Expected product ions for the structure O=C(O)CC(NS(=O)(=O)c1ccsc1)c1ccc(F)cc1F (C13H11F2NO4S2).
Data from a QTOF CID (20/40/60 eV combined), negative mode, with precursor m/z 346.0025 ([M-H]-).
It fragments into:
strong (>30%): 161.9688 [C4H4NO2S2-]
medium (5-30%): 283.9859 137.0406 [C8H6FO-] 77.9648 [NO2S-] 346.0021 [C13H10F2NO4S2-] 146.9577 [C4H3O2S2-]
weak (<5%): 82.9951 96.9982 98.0059 325.9961 [C13H9FNO4S2-]
CCS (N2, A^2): 178.7
